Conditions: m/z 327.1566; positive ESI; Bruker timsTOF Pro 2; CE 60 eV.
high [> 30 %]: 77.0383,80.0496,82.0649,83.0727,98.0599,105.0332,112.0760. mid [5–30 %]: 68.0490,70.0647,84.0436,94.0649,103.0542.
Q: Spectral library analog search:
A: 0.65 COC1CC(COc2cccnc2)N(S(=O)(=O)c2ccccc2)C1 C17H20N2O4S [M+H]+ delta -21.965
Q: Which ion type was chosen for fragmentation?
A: [M+H]+
Q: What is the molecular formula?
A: C16H18N6O2
Q: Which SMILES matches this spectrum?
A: c1ccc(-c2nnc(CN3CCOC(Cn4ccnn4)C3)o2)cc1
